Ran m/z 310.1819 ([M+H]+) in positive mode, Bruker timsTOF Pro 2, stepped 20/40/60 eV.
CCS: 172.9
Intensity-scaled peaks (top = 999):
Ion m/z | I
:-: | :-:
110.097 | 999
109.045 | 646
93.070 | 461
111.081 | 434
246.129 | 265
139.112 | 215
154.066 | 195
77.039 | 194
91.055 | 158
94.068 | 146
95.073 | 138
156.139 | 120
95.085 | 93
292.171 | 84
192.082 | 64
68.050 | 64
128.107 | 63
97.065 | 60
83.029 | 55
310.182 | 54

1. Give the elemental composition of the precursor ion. C17H25FNO3+
2. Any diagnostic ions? 109.045 = fluorobenzyl, 91.055 = benzyl/tropylium, 77.039 = phenyl
3. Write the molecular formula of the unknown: C17H24FNO3
4. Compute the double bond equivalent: 6
5. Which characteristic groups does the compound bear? amide; alcohol; benzene ring; aryl fluoride
6. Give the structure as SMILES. CCOC1CC(O)(CNC(=O)Cc2cccc(F)c2)C1(C)C
7. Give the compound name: N-[(3-ethoxy-1-hydroxy-2,2-dimethylcyclobutyl)methyl]-2-(3-fluorophenyl)acetamide
